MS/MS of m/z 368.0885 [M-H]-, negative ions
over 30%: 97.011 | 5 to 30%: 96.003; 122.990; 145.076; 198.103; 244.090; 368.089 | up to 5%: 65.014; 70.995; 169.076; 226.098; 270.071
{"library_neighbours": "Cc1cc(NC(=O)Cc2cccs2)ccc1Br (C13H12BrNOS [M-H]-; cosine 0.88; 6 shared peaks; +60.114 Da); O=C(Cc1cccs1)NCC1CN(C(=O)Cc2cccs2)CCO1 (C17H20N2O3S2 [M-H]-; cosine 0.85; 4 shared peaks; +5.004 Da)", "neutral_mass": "369.0970", "formula": "C19H19N3OS2", "smiles": "Cc1cccc(-n2nc3c(c2NC(=O)Cc2cccs2)CSC3)c1C", "instrument": "Orbitrap ID-X", "collision_energy": "NCE 45"}
